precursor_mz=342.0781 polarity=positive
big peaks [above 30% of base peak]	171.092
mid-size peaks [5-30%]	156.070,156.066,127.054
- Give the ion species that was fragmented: [M+H]+
- Give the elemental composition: C15H17Cl2N3O2
- Which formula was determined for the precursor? C15H18Cl2N3O2+
- Any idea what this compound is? 5,7-dichloro-2-{[3-(1-methoxyethyl)-1,2,4-oxadiazol-5-yl]methyl}-1,2,3,4-tetrahydroisoquinoline
- Elucidated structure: COC(C)c1noc(CN2CCc3c(Cl)cc(Cl)cc3C2)n1
- Instrument: Bruker timsTOF Pro 2
- Which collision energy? 40 eV
- Collision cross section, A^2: 195.1
